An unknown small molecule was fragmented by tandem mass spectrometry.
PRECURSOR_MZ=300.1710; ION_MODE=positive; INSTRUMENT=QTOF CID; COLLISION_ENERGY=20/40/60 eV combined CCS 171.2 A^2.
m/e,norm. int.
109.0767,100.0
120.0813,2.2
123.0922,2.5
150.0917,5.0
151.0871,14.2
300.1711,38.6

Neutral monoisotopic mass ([M+H]+): 300.1710 - 1.0073 = 299.1637 Da
Formula: C17H21N3O2, +1.2 ppm, RDBE 9 (one of 22 candidates at 10 ppm).
Fragment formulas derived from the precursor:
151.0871 C8H11N2O+, loss of C9H11NO
150.0917 C9H12NO+, loss of C8H10N2O
109.0767 C6H9N2+, loss of C11H13NO2
Fragment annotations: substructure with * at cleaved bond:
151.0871 *C(=O)CCc1cnn(C)c1C
150.0917 *N1c2ccccc2OCC1C
109.0767 *Cc1cnn(C)c1C
Solution: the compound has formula C17H21N3O2 and SMILES Cc1c(CCC(=O)N2c3ccccc3OCC2C)cnn1C.
